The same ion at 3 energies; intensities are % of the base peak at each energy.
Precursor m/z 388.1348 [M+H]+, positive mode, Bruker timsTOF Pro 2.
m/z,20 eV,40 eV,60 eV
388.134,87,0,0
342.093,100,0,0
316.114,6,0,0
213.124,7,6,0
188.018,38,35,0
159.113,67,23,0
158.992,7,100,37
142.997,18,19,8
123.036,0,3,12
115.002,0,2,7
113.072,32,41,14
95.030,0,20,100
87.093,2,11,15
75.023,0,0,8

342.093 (C14H17FN3O4S+) rules the low-energy spectrum, and 95.030 (C6H4F+) rules the high-energy one.
{"formula": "C16H22FN3O5S", "smiles": "CCOC(=O)N1CCN(C(=O)CCNS(=O)(=O)c2ccc(F)cc2)CC1"}
